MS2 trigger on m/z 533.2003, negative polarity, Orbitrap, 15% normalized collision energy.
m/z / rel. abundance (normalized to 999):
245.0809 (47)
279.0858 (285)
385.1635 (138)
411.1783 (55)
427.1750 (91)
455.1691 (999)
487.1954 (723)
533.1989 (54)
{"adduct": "[M+HCOO]-", "formula": "C26H32O9", "smiles": "C=C1CC2(O)C3(C)CCC(=O)C(C)(C)C3=C(O)C(=O)C2(C)C2C(=O)OC(C)(C(=O)OC)C(=O)C12C", "name": "Terretonin", "main_family": "Trichocomaceae"}
